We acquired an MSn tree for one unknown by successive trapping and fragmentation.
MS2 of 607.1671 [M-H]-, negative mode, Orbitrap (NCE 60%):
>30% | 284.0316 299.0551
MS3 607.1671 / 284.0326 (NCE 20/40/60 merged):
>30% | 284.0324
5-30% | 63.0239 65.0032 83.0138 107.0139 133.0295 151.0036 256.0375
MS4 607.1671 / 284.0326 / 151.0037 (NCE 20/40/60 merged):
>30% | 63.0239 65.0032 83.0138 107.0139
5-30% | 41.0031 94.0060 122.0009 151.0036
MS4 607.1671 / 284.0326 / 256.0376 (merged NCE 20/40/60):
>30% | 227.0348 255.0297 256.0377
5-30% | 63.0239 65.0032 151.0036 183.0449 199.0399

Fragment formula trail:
C28H31O15-, minus C13H23O9 gives C15H8O6-, minus CO gives C14H8O5-
What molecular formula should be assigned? C28H32O15
Structural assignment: COc1ccc(-c2cc(=O)c3c(O)cc(OC4OC(CO)C(O)C(O)C4OC4OC(C)C(O)C(O)C4O)cc3o2)cc1O
Name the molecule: Neodiosmin
